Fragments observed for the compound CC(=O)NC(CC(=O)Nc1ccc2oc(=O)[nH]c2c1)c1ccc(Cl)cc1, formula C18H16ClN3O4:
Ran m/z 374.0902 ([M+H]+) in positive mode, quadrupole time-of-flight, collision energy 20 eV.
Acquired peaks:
big peaks [30-100%]:
165.011	182.037	224.049
mid-size peaks [5-30%]:
139.032	140.027	177.030	273.044	315.054
small peaks [0-5%]:
149.036
